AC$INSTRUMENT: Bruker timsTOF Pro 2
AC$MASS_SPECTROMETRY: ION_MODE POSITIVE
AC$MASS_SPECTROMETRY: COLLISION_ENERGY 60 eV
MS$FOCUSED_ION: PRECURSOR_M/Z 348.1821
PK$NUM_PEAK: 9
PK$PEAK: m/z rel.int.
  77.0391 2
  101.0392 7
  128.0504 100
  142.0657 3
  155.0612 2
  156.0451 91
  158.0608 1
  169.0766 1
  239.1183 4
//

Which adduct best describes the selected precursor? [M+H]+
Propose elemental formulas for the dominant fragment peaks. 239.1183 C15H15N2O+, 156.0451 C10H6NO+, 128.0504 C9H6N+
Formula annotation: C20H21N5O
Note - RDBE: 13
What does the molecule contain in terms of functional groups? amide; benzene ring; pyridine; pyrrolidine
Structure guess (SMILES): O=C(c1cccc2cccnc12)N1CCCC1Cn1cc(C2CC2)nn1
